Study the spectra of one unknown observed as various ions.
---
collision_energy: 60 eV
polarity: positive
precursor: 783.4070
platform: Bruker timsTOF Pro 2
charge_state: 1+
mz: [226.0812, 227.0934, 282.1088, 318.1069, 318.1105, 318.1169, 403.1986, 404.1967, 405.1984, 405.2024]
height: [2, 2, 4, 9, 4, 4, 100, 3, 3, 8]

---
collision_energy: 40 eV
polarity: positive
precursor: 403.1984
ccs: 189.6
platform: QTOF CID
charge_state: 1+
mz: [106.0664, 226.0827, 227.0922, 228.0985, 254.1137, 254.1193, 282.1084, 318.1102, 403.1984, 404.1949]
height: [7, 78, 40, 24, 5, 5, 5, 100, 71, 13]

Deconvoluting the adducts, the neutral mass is 380.2089 from 783.4070 as [2M+Na]+; 380.2092 from 403.1984 as [M+Na]+.
What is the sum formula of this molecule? C23H28N2O3. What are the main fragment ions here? from the [M+Na]+ precursor, 318.1102 C18H17NNaO3+, 228.0985 C12H15NNaO2+, 227.0922 C12H14NNaO2+, 226.0827 C12H13NNaO2+, 106.0664 C7H8N+. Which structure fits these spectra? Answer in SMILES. CC(Oc1ccccc1C(=O)N1CCCCC1)C(=O)NCCc1ccccc1.
